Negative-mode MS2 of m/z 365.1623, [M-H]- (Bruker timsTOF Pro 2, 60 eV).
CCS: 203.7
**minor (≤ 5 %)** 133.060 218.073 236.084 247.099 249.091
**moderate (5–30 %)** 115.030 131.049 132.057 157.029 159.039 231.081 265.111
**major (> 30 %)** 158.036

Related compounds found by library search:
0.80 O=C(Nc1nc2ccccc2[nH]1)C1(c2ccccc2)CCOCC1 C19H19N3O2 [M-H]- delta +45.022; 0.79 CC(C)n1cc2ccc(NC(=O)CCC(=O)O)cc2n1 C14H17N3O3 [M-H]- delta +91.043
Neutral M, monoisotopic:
366.1692
Formulas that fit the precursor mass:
C20H22N4O3 (+1.1 ppm), C15H31ClN4S2 (+4.7 ppm), C16H18N10O (+8.4 ppm), C15H20F2N8O (-8.8 ppm); 66 CHNOPSFCl formulas within 10 ppm
State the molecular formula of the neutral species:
C20H22N4O3
Main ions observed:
265.111 C15H13N4O-; 218.073 C14H8N3-; 158.036 C8H4N3O-; 132.057 C7H6N3-; 115.030 C7H3N2-
So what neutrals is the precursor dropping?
C5H8O2 (a Boc group, as isobutene + CO2) to 265.111
Structural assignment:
CC(C)(C)OC(=O)NCc1ccc(C(=O)Nc2cccc3cn[nH]c23)cc1
